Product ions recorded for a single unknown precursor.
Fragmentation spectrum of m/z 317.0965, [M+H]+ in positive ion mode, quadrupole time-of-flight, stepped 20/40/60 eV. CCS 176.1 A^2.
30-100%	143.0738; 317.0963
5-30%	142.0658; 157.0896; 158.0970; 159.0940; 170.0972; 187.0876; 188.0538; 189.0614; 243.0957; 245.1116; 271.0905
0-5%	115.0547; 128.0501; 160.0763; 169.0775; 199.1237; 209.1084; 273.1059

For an [M+H]+ ion, the uncharged species has mass 317.0965 - 1.0073 = 316.0892 Da.
Formula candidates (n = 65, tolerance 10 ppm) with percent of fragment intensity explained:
C13H17FN2O4S -0.3 ppm, 72%
C9H22ClN4O2PS +0.8 ppm, 78%
C12H15F2N4O2P -2.7 ppm, 79%
C13H15ClF2N4O -3.2 ppm, 80%
C16H16N2O3S +3.4 ppm, 96%
Under C16H16N2O3S, m/z 245.1116 reads as C14H17N2S+; under C13H15ClF2N4O it has no valid formula.
Fragment-based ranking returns C16H16N2O3S; error = +3.4 ppm, RDBE = 10.
Identify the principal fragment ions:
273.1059 C15H17N2OS+, loss of carbon dioxide (CO2)
271.0905 C15H15N2OS+, loss of formic acid (or H2O + CO) (CH2O2)
245.1116 C14H17N2S+, loss of C2O3
243.0957 C14H15N2S+, loss of C2H2O3
187.0876 C11H11N2O+, loss of C5H6O2S
143.0738 C10H9N+, loss of C6H8NO3S
142.0658 C10H8N+, loss of C6H9NO3S
Portions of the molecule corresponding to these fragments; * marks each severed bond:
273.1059 *C1(NC(=O)c2cc(C)nc3ccccc23)CCSC1
271.0905 *C1(NC(=O)c2cc(C)nc3ccccc23)CCSC1
187.0876 *NC(=O)c1cc(C)nc2ccccc12
143.0738 *c1cc(C)nc2ccccc12
Identity: 3-(2-methylquinoline-4-amido)thiolane-3-carboxylic acid, C16H16N2O3S, structure Cc1cc(C(=O)NC2(C(=O)O)CCSC2)c2ccccc2n1.
